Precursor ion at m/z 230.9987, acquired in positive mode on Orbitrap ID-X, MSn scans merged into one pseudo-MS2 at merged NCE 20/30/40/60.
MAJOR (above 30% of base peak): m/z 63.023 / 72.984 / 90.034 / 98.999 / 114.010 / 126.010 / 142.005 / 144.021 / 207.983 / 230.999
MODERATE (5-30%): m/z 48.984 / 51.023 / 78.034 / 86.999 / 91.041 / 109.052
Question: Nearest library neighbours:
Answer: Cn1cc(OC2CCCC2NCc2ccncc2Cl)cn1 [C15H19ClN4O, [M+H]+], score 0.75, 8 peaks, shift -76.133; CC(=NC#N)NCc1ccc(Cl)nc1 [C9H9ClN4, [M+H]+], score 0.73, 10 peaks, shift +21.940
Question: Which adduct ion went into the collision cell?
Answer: [M+H]+
Question: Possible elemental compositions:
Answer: C7H9Cl2FO3 (+0.6 ppm), C8H7ClN2O2S (-1.1 ppm), C6HClF2N6 (-2.2 ppm), C5H5ClF2N2O4 (+3.6 ppm); 9 CHNOPSFCl formulas within 5 ppm
Question: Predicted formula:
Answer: C8H7ClN2O2S
Question: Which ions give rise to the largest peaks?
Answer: 126.010 C6H5ClN+; 91.041 C6H5N+; 90.034 C6H4N+
Question: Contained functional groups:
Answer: aniline nitrogen, sulfonamide, benzene ring, aryl chloride
Question: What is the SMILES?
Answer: c1cc2c(cc1Cl)S(=O)(=O)N=C(C)N2
Question: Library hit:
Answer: diazoxide
